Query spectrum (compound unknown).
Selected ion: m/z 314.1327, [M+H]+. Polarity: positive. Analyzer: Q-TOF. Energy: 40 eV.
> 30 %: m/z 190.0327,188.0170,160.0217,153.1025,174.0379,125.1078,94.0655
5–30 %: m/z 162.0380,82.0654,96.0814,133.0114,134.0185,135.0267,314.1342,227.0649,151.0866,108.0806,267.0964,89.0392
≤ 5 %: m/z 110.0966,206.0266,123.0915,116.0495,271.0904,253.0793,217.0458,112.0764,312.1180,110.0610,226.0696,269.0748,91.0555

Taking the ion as [M+H]+, the neutral mass is 314.1327 - 1.0073 = 313.1254 Da.
Mass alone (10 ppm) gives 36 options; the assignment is C17H19N3OS, error +1.7 ppm, RDBE 10.
With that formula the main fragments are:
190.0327 C10H8NOS+, loss of C7H12N2
188.0170 C10H6NOS+, loss of C7H14N2
162.0380 C9H8NS+, loss of C8H12N2O
160.0217 C9H6NS+, loss of C8H14N2O
153.1025 C8H13N2O+, loss of C9H7NS
125.1078 C7H13N2+, loss of C10H7NOS
94.0655 C6H8N+, loss of C11H12N2OS
Observed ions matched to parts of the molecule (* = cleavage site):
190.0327 *C(=O)c1nc(-c2ccccc2)cs1
188.0170 *C(=O)c1nc(-c2ccccc2)cs1
162.0380 *c1nc(-c2ccccc2)cs1
160.0217 *c1nc(-c2ccccc2)cs1
Formula C17H19N3OS - structure CN1CC2CN(C(=O)c3nc(-c4ccccc4)cs3)CC2C1.
